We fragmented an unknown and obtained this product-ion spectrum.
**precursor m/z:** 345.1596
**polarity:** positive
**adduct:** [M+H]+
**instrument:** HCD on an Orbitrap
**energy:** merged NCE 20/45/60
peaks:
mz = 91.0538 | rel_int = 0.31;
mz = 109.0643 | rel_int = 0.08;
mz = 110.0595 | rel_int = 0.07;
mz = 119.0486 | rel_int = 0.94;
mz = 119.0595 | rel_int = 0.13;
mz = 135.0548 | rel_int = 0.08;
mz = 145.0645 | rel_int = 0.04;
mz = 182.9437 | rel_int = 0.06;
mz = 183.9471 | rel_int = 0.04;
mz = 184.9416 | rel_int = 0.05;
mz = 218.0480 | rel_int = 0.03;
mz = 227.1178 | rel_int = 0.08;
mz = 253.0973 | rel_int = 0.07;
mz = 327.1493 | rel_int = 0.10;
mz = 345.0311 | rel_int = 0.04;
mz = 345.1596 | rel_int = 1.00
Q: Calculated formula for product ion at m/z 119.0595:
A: C7H7N2+
Q: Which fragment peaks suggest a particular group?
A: 91.0538 = benzyl/tropylium
Q: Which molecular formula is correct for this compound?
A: C22H20N2O2
Q: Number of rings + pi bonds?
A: 14
Q: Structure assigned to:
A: N-(4-methylphenyl)-3-[(phenylacetyl)amino]benzamide
Q: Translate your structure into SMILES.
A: Cc1ccc(NC(=O)c2cccc(NC(=O)Cc3ccccc3)c2)cc1
